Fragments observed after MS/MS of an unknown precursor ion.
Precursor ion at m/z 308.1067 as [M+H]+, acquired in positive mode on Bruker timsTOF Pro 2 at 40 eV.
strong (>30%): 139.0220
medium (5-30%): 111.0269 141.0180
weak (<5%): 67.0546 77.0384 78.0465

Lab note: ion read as [M+H]+, so M = 308.1067 - 1.0073 = 307.0994 Da.
For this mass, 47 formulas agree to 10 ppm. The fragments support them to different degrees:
C12H11F2N7O +0.4 ppm, 100%
C14H17N3O3S +1.2 ppm, 100%
C12H19F2N3S2 +1.9 ppm, 100%
C11H15F2N3O5 +4.7 ppm, 100%
C10H17N3O8 -7.0 ppm, 100%
On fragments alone C14H17N3O3S and C10H17N3O8 are a draw. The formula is C14H17N3O3S (+1.2 ppm, RDBE 8).
MS2 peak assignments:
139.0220 C7H7OS+, loss of C7H11N3O2
111.0269 C6H7S+, loss of C8H11N3O3
Observed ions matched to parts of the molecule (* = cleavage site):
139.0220 *C(=O)c1cc(C)sc1C
111.0269 *c1cc(C)sc1C
Note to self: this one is c1(C)sc(C)cc1C(=O)N1CC(O)CC1c1nc(C)no1, C14H17N3O3S.
